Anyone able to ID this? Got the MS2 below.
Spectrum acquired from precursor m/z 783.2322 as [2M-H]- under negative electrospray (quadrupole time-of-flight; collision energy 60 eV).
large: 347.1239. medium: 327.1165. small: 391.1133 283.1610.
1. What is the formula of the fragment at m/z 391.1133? C19H20FN2O4S-
2. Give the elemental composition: C19H21FN2O4S
3. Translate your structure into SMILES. O=C(O)c1ccc(S(=O)(=O)NC2CCN(Cc3ccccc3)CC2)cc1F
